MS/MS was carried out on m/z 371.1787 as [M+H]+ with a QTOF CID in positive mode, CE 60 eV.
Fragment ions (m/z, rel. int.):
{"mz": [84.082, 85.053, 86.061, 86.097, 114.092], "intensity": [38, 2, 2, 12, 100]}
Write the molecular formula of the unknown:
C18H24F2N2O4
Canonical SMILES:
C(=O)(C1COCCN1CC)N1CCOC(c2cccc(OC(F)F)c2)C1
What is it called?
2-[3-(difluoromethoxy)phenyl]-4-(4-ethylmorpholine-3-carbonyl)morpholine
